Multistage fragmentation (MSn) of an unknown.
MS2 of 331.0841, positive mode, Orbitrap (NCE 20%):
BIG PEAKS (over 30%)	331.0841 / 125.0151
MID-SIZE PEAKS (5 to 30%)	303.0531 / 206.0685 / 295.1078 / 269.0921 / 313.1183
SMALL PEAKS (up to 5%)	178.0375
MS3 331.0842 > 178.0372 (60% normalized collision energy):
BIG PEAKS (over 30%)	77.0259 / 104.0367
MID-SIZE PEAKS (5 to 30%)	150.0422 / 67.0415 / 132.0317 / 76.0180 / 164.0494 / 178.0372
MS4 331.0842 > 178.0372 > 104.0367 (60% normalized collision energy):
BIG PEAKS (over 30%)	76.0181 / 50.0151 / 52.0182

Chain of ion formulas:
C17H16ClN2O3+ -(C9H10Cl)-> C8H6N2O3+ -(C2H2O3)-> C6H4N2+
Precursor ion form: [M+H]+. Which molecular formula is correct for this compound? C17H15ClN2O3. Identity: ethyl 8-[(4-chlorobenzyl)oxy]imidazo[1,2-a]pyridine-2-carboxylate. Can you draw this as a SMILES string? CCOC(=O)c1cn2cccc(OCc3ccc(Cl)cc3)c2n1.
